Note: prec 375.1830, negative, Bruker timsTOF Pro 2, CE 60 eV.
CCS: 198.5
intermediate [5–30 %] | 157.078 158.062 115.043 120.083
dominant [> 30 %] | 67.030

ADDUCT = [M-H]-
FORMULA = C22H24N4O2
SMILES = CCc1ccccc1NC(=O)CN(C)C(=O)c1ccc(Cn2cccn2)cc1
NAME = N-(2-ethylphenyl)-2-(N-methyl-1-{4-[(1H-pyrazol-1-yl)methyl]phenyl}formamido)acetamide
